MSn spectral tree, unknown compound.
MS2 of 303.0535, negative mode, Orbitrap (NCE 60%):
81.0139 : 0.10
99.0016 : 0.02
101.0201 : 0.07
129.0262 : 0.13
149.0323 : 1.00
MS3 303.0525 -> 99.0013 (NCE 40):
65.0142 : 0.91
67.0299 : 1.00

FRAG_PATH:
C11H10F3N4OS- -(C8H7F3N2O)-> C3H3N2S-
1. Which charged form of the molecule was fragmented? [M-H]-
2. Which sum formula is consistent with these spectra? C11H11F3N4OS
3. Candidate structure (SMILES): Cc1cc(C(F)(F)F)nn1CCC(=O)Nc1nccs1
4. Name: 3-[5-methyl-3-(trifluoromethyl)-1H-pyrazol-1-yl]-N-(1,3-thiazol-2-yl)propanamide
